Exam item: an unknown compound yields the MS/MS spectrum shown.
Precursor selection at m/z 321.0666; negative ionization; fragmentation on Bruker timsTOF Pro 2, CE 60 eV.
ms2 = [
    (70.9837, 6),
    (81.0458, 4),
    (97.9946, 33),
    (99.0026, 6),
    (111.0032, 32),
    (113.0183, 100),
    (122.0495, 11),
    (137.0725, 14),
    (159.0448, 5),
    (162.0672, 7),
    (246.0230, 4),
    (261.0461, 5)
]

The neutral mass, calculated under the [M-H]- assumption, is 321.0666 + 1.0073 = 322.0739 Da.
Candidate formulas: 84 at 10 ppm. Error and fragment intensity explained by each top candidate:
C13H14N4O4S +0.9 ppm, 100%
C11H16F2N4OS2 +1.6 ppm, 100%
C10H15FN4O5S -2.6 ppm, 100%
Tied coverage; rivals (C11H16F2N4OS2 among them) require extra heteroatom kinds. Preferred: C13H14N4O4S, +0.9 ppm, RDBE 9.
Breaking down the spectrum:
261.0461 C11H9N4O2S-, loss of C2H4O2
162.0672 C8H8N3O-, loss of C5H5NO3S
137.0725 C7H9N2O-, loss of C6H4N2O3S
122.0495 C6H6N2O-, loss of C7H7N2O3S
113.0183 C4H5N2S-, loss of C9H8N2O4
111.0032 C4H3N2S-, loss of C9H10N2O4
Identity: 2-{[(2,5,6-trimethyl-3-oxo-2,3-dihydropyridazin-4-yl)formamido]methyl}-1,3-thiazole-4-carboxylic acid, C13H14N4O4S, structure Cc1nn(C)c(=O)c(C(=O)NCc2nc(C(=O)O)cs2)c1C.
